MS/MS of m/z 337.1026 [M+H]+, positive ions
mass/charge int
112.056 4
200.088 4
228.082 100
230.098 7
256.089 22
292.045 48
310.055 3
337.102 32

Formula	C16H17FN2O3S
Fragments	292.045 C14H11FNO3S+, 230.098 C14H13FNO+, 228.082 C14H11FNO+, 200.088 C13H11FN+, 112.056 C6H7FN+
Neutral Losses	C2H7N (dimethylamine or ethylamine) to 292.045
Smiles	CCNS(=O)(=O)c1ccc(CC(=O)Nc2cccc(F)c2)cc1
Name	2-[4-(ethylsulfamoyl)phenyl]-N-(3-fluorophenyl)acetamide
Instrument	Bruker timsTOF Pro 2
Collision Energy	20 eV
Ccs	186.4
